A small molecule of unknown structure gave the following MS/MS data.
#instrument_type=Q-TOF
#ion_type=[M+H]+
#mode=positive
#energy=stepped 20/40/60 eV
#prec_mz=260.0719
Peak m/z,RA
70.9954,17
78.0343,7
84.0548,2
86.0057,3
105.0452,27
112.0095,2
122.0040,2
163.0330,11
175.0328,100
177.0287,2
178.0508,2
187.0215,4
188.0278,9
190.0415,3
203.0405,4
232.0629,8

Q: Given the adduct [M+H]+, what is the neutral mass? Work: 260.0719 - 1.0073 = 259.0646 Da.
We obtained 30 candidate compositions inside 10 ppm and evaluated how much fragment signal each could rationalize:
C7H10FN7OS -2.1 ppm, 93%
C10H9N7S +2.4 ppm, 97%
C7H7F2N7O2 +6.5 ppm, 96%
Since C10H9N7S explains more fragment intensity than any rival, it was chosen (+2.4 ppm, RDBE 10).
Fragment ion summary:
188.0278 C9H6N3S+, loss of CH4N4
175.0328 C9H7N2S+, loss of CH3N5
163.0330 C8H7N2S+, loss of C2H3N5
78.0343 C5H4N+, loss of C5H6N6S
Annotation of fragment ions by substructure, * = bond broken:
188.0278 *NCc1csc(-c2ccccn2)n1
175.0328 *Cc1csc(-c2ccccn2)n1
163.0330 *c1csc(-c2ccccn2)n1
78.0343 *c1ccccn1
The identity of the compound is c1ccc(-c2nc(CNc3nnn[nH]3)cs2)nc1, formula C10H9N7S.
